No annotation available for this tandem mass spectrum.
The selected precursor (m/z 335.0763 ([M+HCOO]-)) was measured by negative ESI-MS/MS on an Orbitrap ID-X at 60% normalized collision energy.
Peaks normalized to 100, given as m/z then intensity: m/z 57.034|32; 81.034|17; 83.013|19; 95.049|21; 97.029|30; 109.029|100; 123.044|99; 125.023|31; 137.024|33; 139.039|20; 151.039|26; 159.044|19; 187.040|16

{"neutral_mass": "290.0790", "precursor_ion": "C16H15O8-", "fragments": "137.024 C7H5O3-, 125.023 C6H5O3-, 123.044 C7H7O2-, 109.029 C6H5O2-, 57.034 C3H5O-", "formula": "C15H14O6", "rdbe": "9", "class": "Phenylpropanoids and polyketides > Flavonoids > Flavans", "np_class": "Shikimates and Phenylpropanoids > Flavonoids > Flavan-3-ols", "groups": "phenol, alcohol, benzene ring", "smiles": "Oc1cc(O)c2c(c1)OC(c1ccc(O)c(O)c1)C(O)C2", "name": "(+)-catechin"}
